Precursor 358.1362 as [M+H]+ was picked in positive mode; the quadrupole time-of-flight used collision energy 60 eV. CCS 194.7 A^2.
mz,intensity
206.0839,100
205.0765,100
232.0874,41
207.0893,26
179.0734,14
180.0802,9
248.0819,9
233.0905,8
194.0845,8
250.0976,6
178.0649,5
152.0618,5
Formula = C22H16FN3O
Smiles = c12ccccc1c(C(=O)NCc1ccccc1F)cc(-c1ccncc1)n2
Name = N-[(2-fluorophenyl)methyl]-2-(pyridin-4-yl)quinoline-4-carboxamide
